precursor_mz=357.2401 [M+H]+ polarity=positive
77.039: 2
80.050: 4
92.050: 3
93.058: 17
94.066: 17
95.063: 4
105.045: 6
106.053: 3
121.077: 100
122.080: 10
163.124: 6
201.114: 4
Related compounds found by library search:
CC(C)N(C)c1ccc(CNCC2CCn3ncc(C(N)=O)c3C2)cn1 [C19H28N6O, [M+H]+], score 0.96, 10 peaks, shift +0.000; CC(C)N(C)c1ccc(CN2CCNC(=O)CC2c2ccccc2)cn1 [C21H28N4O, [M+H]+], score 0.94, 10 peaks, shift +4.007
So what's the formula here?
C19H28N6O
Assigned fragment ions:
121.077 C7H9N2+; 94.066 C6H8N+; 93.058 C6H7N+
SMILES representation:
c1(CNC2CCC(=O)NC2c2cnn(C)c2)ccc(N(C)C(C)C)nc1
Which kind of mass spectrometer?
Bruker timsTOF Pro 2
Energy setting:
60 eV
CCS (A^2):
189.0
